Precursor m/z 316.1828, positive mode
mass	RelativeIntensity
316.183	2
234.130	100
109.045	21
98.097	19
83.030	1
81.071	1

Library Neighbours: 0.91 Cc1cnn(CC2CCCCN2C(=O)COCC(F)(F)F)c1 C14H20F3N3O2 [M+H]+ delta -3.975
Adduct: [M+H]+
Candidate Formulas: C18H22FN3O (+2.6 ppm), C17H27ClFNO (-3.2 ppm), C10H21N9O3 (-3.8 ppm); 22 CHNOPSFCl formulas within 10 ppm
Formula: C18H22FN3O
Name: 2-(3-fluorophenyl)-1-{2-[(4-methyl-1H-pyrazol-1-yl)methyl]piperidin-1-yl}ethan-1-one
Smiles: Cc1cnn(CC2CCCCN2C(=O)Cc2cccc(F)c2)c1
Instrument: Bruker timsTOF Pro 2
Collision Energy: stepped 20/40/60 eV
Ccs: 172.9
